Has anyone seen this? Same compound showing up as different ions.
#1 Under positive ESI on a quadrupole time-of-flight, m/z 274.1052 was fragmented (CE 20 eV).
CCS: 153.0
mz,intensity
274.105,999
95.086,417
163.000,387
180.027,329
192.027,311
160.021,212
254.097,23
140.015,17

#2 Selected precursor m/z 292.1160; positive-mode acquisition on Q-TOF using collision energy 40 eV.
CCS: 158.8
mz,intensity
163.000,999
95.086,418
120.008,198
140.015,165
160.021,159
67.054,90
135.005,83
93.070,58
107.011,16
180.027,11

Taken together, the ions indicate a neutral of 291.1085 from 274.1052 as [M+H-H2O]+; 291.1087 from 292.1160 as [M+H]+.
Q: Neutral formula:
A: C13H16F3NO3
Q: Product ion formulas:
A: from the [M+H]+ precursor, 163.000 C6H2F3O2+; 160.021 C6H4F2NO2+; 140.015 C6H3FNO2+; 120.008 C6H2NO2+; 95.086 C7H11+
Q: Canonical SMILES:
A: O=C(NCC1CCCCC1O)c1ccoc1C(F)(F)F
